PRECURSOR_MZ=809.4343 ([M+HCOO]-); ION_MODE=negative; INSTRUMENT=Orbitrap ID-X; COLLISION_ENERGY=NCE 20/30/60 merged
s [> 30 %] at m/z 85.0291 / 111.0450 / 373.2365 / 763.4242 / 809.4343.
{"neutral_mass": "764.4347", "formula": "C41H64O13", "precursor_ion": "C42H65O15-", "class": "Lipids and lipid-like molecules > Steroids and steroid derivatives > Steroid lactones", "np_class": "Terpenoids; Steroids; Cardenolides", "smiles": "C1(OC2CCC3(C)C(CCC4C3CCC3(C)C(C5=CC(=O)OC5)CCC43O)C2)CC(O)C(OC2CC(O)C(OC3CC(O)C(O)C(C)O3)C(C)O2)C(C)O1", "name": "digitoxin", "reported_from": "Digitalis lanata, Digitalis purpurea, Digitalis obscura, Digitalis ciliata and others"}
